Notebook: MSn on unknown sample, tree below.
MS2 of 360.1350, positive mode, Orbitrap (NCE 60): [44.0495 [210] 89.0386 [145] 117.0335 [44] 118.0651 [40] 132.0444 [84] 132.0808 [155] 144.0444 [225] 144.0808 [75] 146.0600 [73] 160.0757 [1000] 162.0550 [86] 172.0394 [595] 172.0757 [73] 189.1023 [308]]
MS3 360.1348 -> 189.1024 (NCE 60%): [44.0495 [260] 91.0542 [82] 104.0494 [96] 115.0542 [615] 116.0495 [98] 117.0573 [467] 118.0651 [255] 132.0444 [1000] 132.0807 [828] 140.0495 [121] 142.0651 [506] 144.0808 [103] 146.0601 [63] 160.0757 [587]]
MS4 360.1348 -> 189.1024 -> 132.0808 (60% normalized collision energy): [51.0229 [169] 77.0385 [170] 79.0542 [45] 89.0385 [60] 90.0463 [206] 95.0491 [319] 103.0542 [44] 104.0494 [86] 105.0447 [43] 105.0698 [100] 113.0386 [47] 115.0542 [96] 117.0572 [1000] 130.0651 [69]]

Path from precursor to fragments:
C21H18N3O3+ -(C10H5NO2)-> C11H13N2O+ -(C2H3NO)-> C9H10N+
1. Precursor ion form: [M+H]+
2. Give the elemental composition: C21H17N3O3
3. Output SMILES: O=C(c1c[nH]c(=O)c2ccccc12)N1CCC2(C1)C(=O)Nc1ccccc12
